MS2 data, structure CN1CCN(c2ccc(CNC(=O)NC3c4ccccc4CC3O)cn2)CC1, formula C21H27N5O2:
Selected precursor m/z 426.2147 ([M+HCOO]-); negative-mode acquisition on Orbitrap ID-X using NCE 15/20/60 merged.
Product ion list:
**> 30 %** 44.9977, 380.2092 [C21H26N5O2-]
**5–30 %** 130.0656 [C9H8N-], 362.1985 [C21H24N5O-], 231.1245 [C12H15N4O-], 426.2152
**≤ 5 %** 148.0762 [C9H10NO-], 41.9981 [CNO-]
